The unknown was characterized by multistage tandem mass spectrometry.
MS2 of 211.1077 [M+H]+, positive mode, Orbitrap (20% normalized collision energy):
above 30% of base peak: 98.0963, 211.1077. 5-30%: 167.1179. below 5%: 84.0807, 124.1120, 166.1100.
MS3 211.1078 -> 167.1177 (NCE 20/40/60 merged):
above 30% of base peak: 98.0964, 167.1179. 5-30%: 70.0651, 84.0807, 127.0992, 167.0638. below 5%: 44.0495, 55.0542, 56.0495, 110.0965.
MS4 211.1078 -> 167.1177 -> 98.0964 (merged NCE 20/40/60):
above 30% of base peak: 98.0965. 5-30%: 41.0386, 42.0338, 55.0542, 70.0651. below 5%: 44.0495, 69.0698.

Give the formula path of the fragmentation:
C10H15N2O3+ -(CO2)-> C9H15N2O+ -(C3H3NO)-> C6H12N+
1. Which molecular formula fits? C10H14N2O3
2. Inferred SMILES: O=C(O)c1cc(CN2CCCCC2)on1
3. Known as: 5-(Piperidin-1-ylmethyl)isoxazole-3-carboxylic acid
